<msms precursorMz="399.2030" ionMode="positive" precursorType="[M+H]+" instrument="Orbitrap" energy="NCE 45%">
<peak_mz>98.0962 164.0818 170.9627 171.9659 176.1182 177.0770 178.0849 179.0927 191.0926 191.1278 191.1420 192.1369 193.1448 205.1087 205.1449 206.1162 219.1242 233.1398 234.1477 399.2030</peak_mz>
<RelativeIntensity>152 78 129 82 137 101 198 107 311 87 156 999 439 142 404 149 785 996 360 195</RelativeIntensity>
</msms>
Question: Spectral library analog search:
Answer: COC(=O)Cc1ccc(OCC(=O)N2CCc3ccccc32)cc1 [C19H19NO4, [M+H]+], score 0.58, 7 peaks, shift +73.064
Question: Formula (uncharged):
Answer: C21H26N4O4
Question: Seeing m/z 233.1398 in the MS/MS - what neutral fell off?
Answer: C9H10O3
Question: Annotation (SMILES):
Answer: COc1cc(C(C)=O)ccc1OCC(=O)Nc1cc(N2CCC(C)CC2)ncn1
